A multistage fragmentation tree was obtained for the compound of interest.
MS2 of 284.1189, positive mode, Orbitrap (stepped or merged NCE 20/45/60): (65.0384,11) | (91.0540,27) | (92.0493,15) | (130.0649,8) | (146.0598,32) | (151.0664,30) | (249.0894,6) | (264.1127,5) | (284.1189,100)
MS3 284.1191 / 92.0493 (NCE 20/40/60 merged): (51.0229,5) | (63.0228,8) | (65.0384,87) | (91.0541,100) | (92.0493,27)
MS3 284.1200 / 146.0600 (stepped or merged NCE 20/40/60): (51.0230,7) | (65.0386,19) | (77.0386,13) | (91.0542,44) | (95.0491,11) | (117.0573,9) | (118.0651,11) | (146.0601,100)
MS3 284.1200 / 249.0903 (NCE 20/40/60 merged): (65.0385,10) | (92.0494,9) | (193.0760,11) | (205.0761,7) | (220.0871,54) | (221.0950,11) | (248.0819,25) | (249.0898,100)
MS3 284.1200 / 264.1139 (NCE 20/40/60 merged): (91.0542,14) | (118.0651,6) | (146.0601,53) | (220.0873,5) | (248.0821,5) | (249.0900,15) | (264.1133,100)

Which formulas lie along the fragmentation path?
C16H15FN3O+, minus CH4F gives C15H11N3O+
C16H15FN3O+, minus FH gives C16H14N3O+
{"adduct": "[M+H]+", "formula": "C16H14FN3O", "class": "Diazanaphthalenes / Benzodiazines", "smiles": "Cc1ccccc1-n1c(CF)nc2ccc(N)cc2c1=O", "name": "afloqualone"}
